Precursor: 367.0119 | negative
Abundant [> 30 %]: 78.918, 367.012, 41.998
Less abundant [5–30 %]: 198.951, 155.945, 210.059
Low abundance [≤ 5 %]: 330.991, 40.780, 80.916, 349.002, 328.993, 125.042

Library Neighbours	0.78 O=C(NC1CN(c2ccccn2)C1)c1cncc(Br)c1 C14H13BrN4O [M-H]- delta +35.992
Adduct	[M-H]-
Neutral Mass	368.0194
Formula	C15H17BrN2O2S
Diagnostic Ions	78.918 = bromide; 41.998 = cyanate
Groups	amide; alcohol; pyridine; thiophene; aryl bromide
Smiles	O=C(NCCC(CCO)c1cccs1)c1cncc(Br)c1
Instrument	Orbitrap ID-X
Collision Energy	NCE 20/30/60 merged
